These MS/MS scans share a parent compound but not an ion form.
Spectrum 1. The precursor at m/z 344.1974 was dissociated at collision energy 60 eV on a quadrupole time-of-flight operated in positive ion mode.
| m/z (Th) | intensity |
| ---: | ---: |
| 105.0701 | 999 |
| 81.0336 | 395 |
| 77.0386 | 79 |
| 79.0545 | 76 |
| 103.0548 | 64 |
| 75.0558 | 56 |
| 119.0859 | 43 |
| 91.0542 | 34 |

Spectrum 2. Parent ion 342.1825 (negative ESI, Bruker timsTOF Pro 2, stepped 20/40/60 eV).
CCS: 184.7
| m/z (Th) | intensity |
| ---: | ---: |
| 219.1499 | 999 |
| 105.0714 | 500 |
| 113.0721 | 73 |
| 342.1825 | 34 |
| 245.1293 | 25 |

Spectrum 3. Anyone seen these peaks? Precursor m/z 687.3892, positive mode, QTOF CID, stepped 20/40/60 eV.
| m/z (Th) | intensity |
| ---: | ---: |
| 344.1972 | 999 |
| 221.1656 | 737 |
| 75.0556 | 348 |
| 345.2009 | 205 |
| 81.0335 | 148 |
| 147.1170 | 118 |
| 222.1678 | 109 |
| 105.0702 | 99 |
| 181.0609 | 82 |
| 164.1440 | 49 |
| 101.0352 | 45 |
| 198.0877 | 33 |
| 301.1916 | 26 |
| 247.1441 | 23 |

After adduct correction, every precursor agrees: 343.1901 from 344.1974 as [M+H]+, 343.1898 from 342.1825 as [M-H]-, 343.1910 from 687.3892 as [2M+H]+.
Candidate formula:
C19H25N3O3
Interpreted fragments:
from the [M-H]- precursor, 219.1499 C13H19N2O-, 113.0721 C5H9N2O-, 105.0714 C8H9-
Structure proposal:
Cc1ccccc1CC(C)(C)NC(=O)CNC(=O)NCc1ccco1
What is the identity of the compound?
2-({[(furan-2-yl)methyl]carbamoyl}amino)-N-[2-methyl-1-(2-methylphenyl)propan-2-yl]acetamide
